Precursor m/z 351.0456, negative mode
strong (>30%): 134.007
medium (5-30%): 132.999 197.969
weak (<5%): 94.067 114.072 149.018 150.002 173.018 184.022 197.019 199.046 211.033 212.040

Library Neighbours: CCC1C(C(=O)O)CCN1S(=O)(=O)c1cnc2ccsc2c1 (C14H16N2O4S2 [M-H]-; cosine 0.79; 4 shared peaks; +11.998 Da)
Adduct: [M-H]-
Candidate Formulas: C13H15F3N2O2S2 (+0.5 ppm), C9H14FN6O4PS (+2.8 ppm), C12H13N6O3PS (+6.1 ppm), C18H15ClF2OS (+8.1 ppm), C11H17N2O7PS (+9.9 ppm); 147 CHNOPSFCl formulas within 10 ppm
Formula: C13H15F3N2O2S2
Rdbe: 6
Groups: sulfonamide, pyridine, thiophene, trifluoromethyl
Smiles: CCC(CNS(=O)(=O)c1cnc2ccsc2c1)CC(F)(F)F
Instrument: Bruker timsTOF Pro 2
Collision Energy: 60 eV
Ccs: 174.6
